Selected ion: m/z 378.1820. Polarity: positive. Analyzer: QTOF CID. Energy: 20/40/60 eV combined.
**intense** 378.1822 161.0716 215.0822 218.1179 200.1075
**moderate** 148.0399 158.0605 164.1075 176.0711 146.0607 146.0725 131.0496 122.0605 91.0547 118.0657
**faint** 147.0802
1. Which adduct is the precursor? [M+H]+
2. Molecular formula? C22H23N3O3
3. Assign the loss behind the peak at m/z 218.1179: C9H8N2O
4. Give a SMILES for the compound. Cc1cccc2c(=O)n(CCC(=O)Nc3cccc4c3OC(C)(C)C4)cnc12
